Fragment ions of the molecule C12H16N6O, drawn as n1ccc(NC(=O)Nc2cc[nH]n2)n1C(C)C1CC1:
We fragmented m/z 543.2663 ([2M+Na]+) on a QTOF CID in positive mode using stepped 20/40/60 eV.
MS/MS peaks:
MZ         Int.
---------------------
174.1005   5
215.0630   5
215.0676   9
283.1279   100
Collision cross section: 285.0
